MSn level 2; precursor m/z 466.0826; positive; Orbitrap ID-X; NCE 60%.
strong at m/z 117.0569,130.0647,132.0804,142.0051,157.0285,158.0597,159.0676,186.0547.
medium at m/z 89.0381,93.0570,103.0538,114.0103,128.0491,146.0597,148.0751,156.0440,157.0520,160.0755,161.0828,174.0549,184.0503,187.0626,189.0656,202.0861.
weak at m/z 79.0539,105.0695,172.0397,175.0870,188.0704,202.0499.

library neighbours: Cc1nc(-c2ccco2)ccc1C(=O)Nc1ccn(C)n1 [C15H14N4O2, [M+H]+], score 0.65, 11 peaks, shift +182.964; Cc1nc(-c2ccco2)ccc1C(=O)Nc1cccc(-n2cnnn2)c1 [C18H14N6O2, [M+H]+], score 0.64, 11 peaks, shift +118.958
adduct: [M+H]+
neutral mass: 465.0761
candidate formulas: C19H15ClF3N7S (+0.6 ppm), C16H18F2N3O9P (+1.0 ppm), C20H20ClN3O6S (-1.7 ppm), C15H17F2N5O8S (-2.7 ppm); 196 CHNOPSFCl formulas within 5 ppm
formula: C20H20ClN3O6S
precursor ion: C20H21ClN3O6S+
fragments: 188.0704 C11H10NO2+; 186.0547 C11H8NO2+; 160.0755 C10H10NO+; 142.0051 C6H5ClNO+; 114.0103 C5H5ClN+; 93.0570 C6H7N+; 89.0381 C7H5+; 79.0539 C6H7+
name: N-(4-{3-[(5-CHLORO-2-METHOXYPHENYL)SULFAMOYL]-4-METHOXYPHENYL}-3-METHYL-1,2-OXAZOL-5-YL)ACETAMIDE
smiles: COc1ccc(Cl)cc1NS(=O)(=O)c1cc(-c2c(C)noc2NC(C)=O)ccc1OC
